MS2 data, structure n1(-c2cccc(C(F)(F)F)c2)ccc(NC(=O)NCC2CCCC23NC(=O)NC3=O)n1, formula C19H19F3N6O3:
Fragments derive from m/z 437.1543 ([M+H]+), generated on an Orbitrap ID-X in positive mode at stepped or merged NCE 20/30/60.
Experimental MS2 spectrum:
228.0742 / 100 <C10H9F3N3+>
139.0864 / 11 <C7H11N2O+>
254.0535 / 7 <C11H7F3N3O+>
184.1078 / 6 <C8H14N3O2+>
208.0681 / 6 <C10H8F2N3+>
181.0571 / 4
188.0619 / 3 <C10H7FN3+>
201.0635 / 3
166.0463 / 3
132.0681 / 3
211.0479 / 2 <C10H6F3N2+>
186.0525 / 2
96.0806 / 2 <C6H10N+>
